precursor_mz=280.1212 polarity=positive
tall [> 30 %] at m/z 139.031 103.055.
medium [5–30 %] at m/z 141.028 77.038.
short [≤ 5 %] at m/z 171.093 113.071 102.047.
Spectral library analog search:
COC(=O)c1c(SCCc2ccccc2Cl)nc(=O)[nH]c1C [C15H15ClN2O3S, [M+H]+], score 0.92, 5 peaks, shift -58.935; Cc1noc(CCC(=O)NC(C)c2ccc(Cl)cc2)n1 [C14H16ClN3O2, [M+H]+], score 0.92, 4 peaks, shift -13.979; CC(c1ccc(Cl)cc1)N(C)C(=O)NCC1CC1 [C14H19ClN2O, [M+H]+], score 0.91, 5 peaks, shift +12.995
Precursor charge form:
[M+H]+
Neutral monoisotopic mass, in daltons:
279.1138
Candidate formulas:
C14H18ClN3O (+0.3 ppm), C12H14FN5O2 (+2.8 ppm), C11H18FNO6 (+7.6 ppm); 20 CHNOPSFCl formulas within 10 ppm
From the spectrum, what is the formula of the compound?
C14H18ClN3O
What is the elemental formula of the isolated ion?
C14H19ClN3O+
Fragment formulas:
139.031 C8H8Cl+; 113.071 C5H9N2O+; 103.055 C8H7+; 77.038 C6H5+
Propose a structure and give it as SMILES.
CCCc1noc(CNC(C)c2ccccc2Cl)n1
Instrument:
Bruker timsTOF Pro 2
Which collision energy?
40 eV
Collision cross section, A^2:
167.1
